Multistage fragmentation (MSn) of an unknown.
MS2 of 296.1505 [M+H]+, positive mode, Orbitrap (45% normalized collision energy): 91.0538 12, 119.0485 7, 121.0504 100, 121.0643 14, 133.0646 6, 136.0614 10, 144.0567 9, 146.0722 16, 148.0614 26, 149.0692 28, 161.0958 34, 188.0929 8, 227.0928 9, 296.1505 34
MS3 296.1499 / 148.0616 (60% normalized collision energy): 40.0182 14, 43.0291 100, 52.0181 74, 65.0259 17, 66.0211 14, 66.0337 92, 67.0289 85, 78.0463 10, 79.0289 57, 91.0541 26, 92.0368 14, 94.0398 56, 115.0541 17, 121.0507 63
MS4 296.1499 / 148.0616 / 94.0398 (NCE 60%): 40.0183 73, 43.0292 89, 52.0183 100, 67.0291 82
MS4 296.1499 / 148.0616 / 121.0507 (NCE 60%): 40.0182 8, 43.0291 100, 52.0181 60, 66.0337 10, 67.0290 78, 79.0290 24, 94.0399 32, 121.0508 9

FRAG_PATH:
C16H18N5O+, minus C10H12O gives C6H6N5+, minus C2H2N2 gives C4H4N3+
C16H18N5O+, minus C10H12O gives C6H6N5+, minus CHN gives C5H5N4+
Formula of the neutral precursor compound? C16H17N5O
What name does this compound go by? 2-(4-methoxyphenyl)-1-{[1,2,4]triazolo[4,3-b]pyridazin-6-yl}pyrrolidine
Output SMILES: COc1ccc(C2CCCN2c2ccc3nncn3n2)cc1
